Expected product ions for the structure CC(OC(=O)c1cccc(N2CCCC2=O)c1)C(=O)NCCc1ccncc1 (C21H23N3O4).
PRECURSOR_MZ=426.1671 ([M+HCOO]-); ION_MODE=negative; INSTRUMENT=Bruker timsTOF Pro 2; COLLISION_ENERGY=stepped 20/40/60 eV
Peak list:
92.0504 ... 5.7, 160.0761 ... 44.8, 204.0671 ... 100.0, 275.1023 ... 17.5,
275.1078 ... 5.4, 308.1410 ... 4.9, 380.1643 ... 44.1, 381.1627 ... 4.9
